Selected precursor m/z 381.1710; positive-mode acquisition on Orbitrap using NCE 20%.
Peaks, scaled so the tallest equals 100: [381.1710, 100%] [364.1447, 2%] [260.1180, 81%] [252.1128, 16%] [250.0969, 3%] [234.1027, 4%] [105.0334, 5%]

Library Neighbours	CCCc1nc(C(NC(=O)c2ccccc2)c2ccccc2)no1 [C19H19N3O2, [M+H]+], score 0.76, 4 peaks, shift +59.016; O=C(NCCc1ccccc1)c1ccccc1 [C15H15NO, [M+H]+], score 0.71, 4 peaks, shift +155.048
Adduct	[M+H]+
Candidate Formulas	C24H20N4O (0.0 ppm), C13H25FN6O4S (-1.3 ppm), C21H21FN4O2 (-3.0 ppm), C19H20F4N4 (+3.5 ppm); 49 CHNOPSFCl formulas within 5 ppm
Formula	C24H20N4O
Fragments	260.1180 C17H14N3+; 252.1128 C15H14N3O+; 250.0969 C15H12N3O+; 234.1027 C15H12N3+; 105.0334 C7H5O+
Smiles	O=C(NC(Cc1c[nH]c2ccccc12)c1nc2ccccc2[nH]1)c1ccccc1
